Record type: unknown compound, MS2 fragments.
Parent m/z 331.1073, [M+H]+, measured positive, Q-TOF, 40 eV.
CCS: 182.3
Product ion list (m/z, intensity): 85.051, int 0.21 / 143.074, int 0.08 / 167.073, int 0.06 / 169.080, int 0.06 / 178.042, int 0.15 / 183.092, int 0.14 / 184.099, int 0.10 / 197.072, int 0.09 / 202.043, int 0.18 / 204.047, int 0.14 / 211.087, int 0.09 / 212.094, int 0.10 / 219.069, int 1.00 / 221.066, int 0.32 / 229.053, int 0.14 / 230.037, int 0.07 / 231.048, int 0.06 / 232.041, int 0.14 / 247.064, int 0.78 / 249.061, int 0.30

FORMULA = C15H15ClN6O
SMILES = Cc1nn(-c2ccc(Cl)cc2)c(C)c1CC(=O)Nc1nnc[nH]1
